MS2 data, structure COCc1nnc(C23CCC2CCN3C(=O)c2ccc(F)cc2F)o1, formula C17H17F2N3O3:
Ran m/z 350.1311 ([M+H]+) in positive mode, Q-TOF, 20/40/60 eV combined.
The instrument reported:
113.0204 16 C6H3F2+
141.0158 100 C7H3F2O+
181.0981 4
192.1140 8
193.0996 9
236.0894 7 C13H12F2NO+
290.1095 6 C15H14F2N3O+
350.1316 33 C17H18F2N3O3+
Ion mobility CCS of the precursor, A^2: 178.0
